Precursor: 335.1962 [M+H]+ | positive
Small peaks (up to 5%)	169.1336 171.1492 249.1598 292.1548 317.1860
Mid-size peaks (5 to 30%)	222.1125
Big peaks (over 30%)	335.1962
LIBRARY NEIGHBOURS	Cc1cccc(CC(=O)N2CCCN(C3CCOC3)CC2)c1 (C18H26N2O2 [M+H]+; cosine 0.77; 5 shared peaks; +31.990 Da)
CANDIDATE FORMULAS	C18H26N2O4 (-1.0 ppm), C11H26N8O2S (-3.1 ppm), C11H23FN8O3 (+3.6 ppm); 14 CHNOPSFCl formulas within 5 ppm
FORMULA	C18H26N2O4
FRAGMENTS	317.1860 C18H25N2O3+; 222.1125 C12H16NO3+
GROUPS	amide, methoxy, tertiary amine, benzene ring
SMILES	COc1ccccc1OCC(=O)N1CCCN(C2CCOC2)CC1
INSTRUMENT	Orbitrap ID-X
COLLISION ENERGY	NCE 20%
